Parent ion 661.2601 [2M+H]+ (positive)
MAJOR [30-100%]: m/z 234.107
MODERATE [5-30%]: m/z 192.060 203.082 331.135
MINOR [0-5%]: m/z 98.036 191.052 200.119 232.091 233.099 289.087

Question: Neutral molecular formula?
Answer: C15H18N6OS
Question: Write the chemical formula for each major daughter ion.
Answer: 331.135 C15H19N6OS+, 234.107 C12H16N3S+, 192.060 C9H10N3S+
Question: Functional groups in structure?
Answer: thioether, benzene ring
Question: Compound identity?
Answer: 5-({[5-(3-methylphenyl)-4-propyl-4H-1,2,4-triazol-3-yl]sulfanyl}methyl)-2,3-dihydro-1H-1,2,4-triazol-3-one
Question: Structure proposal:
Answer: CCCn1c(SCc2nc(=O)[nH][nH]2)nnc1-c1cccc(C)c1
Question: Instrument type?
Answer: Bruker timsTOF Pro 2
Question: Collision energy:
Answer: 60 eV
Question: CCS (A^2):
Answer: 243.0
